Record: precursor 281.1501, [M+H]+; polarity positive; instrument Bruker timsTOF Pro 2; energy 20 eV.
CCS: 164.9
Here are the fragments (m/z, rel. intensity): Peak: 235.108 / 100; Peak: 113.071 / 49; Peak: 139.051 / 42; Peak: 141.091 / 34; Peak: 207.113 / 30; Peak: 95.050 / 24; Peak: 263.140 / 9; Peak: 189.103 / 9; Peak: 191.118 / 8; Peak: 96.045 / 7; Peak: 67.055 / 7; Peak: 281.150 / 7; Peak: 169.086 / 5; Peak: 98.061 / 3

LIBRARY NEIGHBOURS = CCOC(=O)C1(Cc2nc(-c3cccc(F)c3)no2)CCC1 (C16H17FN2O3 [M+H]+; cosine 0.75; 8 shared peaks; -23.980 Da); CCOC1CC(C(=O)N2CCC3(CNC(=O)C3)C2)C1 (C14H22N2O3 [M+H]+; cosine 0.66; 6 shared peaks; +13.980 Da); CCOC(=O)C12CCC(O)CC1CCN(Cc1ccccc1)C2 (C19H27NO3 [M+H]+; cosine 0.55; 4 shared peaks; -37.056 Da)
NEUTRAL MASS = 280.1423
CANDIDATE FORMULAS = C14H20N2O4 (+1.8 ppm), C12H22F2N2OS (+2.6 ppm), C13H25ClO4 (-4.7 ppm), C9H21ClN6O2 (+4.9 ppm), C12H25FN2S2 (-5.3 ppm); 18 CHNOPSFCl formulas within 10 ppm
FORMULA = C14H20N2O4
PRECURSOR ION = C14H21N2O4+
FRAGMENTS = 235.108 C12H15N2O3+; 207.113 C11H15N2O2+; 141.091 C8H13O2+; 139.051 C6H7N2O2+; 113.071 C5H9N2O+
SMILES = CCOC(=O)C1(C(=O)NCc2cc(C)on2)CCCC1
